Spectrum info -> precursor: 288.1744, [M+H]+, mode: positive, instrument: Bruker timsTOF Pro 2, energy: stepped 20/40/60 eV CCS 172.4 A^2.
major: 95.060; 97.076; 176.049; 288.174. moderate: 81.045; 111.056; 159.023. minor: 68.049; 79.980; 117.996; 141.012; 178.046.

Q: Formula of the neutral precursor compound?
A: C13H25N3O2S
Q: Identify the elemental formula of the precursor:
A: C13H26N3O2S+
Q: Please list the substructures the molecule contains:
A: sulfonamide; pyrazole
Q: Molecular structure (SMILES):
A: CCCCC(CCC)NS(=O)(=O)c1cn(C)nc1C
